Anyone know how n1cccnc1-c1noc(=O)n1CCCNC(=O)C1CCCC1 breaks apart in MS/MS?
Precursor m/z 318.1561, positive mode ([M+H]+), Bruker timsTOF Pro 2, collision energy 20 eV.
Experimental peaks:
# +++ (> 30 %)
222.0991 [C9H12N5O2+]
# ++ (5–30 %)
97.0659 [C6H9O+] 154.1232 [C9H16NO+] 205.0726 [C9H9N4O2+] 318.1567 [C15H20N5O3+]
# + (≤ 5 %)
204.0889 [C9H10N5O+]
CCS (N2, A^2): 175.6
